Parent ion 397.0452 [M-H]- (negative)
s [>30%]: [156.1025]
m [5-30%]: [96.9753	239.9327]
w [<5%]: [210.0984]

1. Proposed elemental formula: C17H19ClN2O3S2
2. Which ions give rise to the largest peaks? 239.9327 C9H3ClNOS2-; 156.1025 C8H14NO2-
3. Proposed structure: C1(CCC(=O)O)CCCN(C(=O)Cc2csc(-c3ccc(Cl)s3)n2)C1
4. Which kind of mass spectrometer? Bruker timsTOF Pro 2
5. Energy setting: 40 eV
6. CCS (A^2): 201.2
